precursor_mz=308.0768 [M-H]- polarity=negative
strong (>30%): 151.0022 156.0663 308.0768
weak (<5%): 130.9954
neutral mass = 309.0835
candidate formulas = C10H19F4NOS2 (-1.1 ppm), C15H16FNO3S (+1.9 ppm), C11H15F3N3O2P (-4.3 ppm), C8H16F4N3O3P (-8.0 ppm); 49 CHNOPSFCl formulas within 10 ppm
formula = C15H16FNO3S
rdbe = 8
name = 5-fluoro-N-[4-(hydroxymethyl)oxan-4-yl]-1-benzothiophene-2-carboxamide
smiles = C1COCCC1(CO)NC(=O)c1cc2cc(F)ccc2s1
instrument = Bruker timsTOF Pro 2
collision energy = 20/40/60 eV combined
ccs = 170.0
